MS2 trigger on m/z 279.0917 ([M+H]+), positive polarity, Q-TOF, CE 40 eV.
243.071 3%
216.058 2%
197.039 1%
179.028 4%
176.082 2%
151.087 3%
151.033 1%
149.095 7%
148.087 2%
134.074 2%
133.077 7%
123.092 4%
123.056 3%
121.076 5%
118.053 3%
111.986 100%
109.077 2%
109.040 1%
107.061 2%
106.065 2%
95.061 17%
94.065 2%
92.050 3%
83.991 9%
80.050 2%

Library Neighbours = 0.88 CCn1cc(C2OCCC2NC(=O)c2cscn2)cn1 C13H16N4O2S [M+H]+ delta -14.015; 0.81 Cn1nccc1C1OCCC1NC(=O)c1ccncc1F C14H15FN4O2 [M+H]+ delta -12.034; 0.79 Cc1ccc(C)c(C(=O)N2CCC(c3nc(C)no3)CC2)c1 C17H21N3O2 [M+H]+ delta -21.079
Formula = C12H14N4O2S
Rdbe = 8
Smiles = Cn1cc(C2OCCC2NC(=O)c2cscn2)cn1
Name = N-[(2R,3S)-2-(1-methyl-1H-pyrazol-4-yl)oxolan-3-yl]-1,3-thiazole-4-carboxamide
